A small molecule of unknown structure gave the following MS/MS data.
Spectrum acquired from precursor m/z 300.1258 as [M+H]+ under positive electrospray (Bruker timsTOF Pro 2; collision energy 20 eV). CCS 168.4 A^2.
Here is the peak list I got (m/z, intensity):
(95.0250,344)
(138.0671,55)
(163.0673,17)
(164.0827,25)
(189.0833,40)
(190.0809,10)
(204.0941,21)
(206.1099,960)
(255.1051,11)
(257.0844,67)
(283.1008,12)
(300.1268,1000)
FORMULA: C15H14FN5O
NAME: 2-fluoro-6-[4-(1H-pyrazole-3-carbonyl)piperazin-1-yl]benzonitrile
SMILES: N#Cc1c(F)cccc1N1CCN(C(=O)c2cc[nH]n2)CC1
